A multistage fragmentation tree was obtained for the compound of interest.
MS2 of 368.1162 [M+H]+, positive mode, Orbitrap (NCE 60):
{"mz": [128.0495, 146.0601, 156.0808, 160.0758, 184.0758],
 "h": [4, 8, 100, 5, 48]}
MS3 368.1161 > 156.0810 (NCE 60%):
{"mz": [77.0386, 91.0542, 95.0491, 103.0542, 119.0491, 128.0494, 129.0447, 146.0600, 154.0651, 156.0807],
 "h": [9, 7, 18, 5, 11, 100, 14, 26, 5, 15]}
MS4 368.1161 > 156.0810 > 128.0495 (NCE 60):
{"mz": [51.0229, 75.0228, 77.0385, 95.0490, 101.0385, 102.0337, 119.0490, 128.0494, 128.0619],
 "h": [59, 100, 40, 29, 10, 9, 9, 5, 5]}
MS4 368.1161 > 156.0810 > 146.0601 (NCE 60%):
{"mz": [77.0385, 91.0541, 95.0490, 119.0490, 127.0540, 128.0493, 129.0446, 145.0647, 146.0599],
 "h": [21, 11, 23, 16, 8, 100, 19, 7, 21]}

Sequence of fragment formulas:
C20H19ClN3O2+ -(C9H9ClN2O2)-> C11H10N+ -(C2H4)-> C9H6N+
FORMULA: C20H18ClN3O2
SMILES: Clc1ccc(NC(=O)CNC(=O)CCc2ccc3ccccc3n2)cc1
